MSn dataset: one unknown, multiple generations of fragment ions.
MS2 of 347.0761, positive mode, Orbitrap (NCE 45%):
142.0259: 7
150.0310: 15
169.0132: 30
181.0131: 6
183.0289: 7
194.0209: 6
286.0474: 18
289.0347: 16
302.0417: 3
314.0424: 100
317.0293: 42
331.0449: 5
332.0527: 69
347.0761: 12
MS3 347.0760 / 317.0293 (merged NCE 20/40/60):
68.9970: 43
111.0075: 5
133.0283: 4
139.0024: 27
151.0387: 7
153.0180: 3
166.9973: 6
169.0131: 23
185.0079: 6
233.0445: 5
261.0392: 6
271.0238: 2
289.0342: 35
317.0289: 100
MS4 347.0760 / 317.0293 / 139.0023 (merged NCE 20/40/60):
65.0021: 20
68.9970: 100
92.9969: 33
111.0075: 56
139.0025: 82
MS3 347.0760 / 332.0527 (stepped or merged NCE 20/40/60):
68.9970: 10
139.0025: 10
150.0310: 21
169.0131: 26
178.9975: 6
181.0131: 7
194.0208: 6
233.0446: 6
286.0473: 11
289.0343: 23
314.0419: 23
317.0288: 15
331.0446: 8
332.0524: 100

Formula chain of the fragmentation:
C17H15O8+, minus C2H6 gives C15H9O8+
C17H15O8+, minus CH3 gives C16H12O8+
Question: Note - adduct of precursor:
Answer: [M+H]+
Question: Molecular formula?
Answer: C17H14O8
Question: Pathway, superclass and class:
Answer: Shikimates and Phenylpropanoids / Flavonoids / Flavones
Question: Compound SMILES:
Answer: COc1c(O)ccc(O)c1-c1cc(=O)c2c(O)cc(O)c(OC)c2o1
Question: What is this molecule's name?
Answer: Ganhuangenin
Question: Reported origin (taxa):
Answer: Scutellaria baicalensis, Scutellaria viscidula, Scutellaria lateriflora
